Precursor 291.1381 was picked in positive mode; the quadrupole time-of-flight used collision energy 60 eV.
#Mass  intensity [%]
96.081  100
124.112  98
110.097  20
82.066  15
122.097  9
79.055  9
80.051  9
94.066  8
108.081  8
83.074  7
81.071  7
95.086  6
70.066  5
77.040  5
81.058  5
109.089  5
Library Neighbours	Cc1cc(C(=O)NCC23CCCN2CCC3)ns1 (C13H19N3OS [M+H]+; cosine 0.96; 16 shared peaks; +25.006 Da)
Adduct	[M+H]+
Formula	C15H19ClN4
Fragments	124.112 C8H14N+, 122.097 C8H12N+, 110.097 C7H12N+, 96.081 C6H10N+, 94.066 C6H8N+, 82.066 C5H8N+, 80.051 C5H6N+, 79.055 C6H7+
Smiles	Cc1nc(NCC23CCCN2CCC3)c(Cl)cc1C#N
